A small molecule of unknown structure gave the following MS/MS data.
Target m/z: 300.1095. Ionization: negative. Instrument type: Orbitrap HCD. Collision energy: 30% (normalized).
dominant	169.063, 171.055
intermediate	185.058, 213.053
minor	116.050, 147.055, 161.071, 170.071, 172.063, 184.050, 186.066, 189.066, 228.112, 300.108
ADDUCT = [M-H]-
FORMULA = C14H15N5O3
NAME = N-(2-METHOXYETHYL)-7-METHYL-4-OXO-4H,5H-[1,2,3]TRIAZOLO[1,5-A]QUINOXALINE-3-CARBOXAMIDE
SMILES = COCCNC(=O)c1nnn2c1c(=O)[nH]c1cc(C)ccc12
